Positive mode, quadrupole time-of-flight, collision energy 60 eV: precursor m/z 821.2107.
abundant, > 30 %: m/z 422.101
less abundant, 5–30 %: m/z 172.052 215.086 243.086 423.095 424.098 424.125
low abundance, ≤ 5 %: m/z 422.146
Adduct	[2M+Na]+
Formula	C19H18ClN5O3
Fragments	172.052 C8H11ClNO+
Name	N-(5-chloro-2-methoxyphenyl)-2-[N-methyl-1-(2-phenyl-2H-1,2,3-triazol-4-yl)formamido]acetamide
Smiles	COc1ccc(Cl)cc1NC(=O)CN(C)C(=O)c1cnn(-c2ccccc2)n1
